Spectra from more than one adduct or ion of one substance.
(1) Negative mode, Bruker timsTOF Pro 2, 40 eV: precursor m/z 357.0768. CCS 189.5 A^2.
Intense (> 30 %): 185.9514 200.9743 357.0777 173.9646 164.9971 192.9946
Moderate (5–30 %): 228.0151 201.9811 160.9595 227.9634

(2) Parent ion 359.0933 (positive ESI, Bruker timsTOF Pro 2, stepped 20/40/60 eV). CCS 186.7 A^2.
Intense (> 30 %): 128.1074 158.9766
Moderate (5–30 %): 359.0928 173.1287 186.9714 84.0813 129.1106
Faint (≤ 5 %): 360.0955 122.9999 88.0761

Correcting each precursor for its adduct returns 358.0841 from 357.0768 as [M-H]-; 358.0860 from 359.0933 as [M+H]+.
Question: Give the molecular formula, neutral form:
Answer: C16H20Cl2N2O3
Question: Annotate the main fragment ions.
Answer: from the [M+H]+ precursor, 186.9714 C8H5Cl2O+, 173.1287 C8H17N2O2+, 158.9766 C7H5Cl2+, 128.1074 C7H14NO+, 84.0813 C5H10N+
Question: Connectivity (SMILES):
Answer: CC(C)(C(=O)NC1COc2c1ccc(Cl)c2Cl)N1CCOCC1
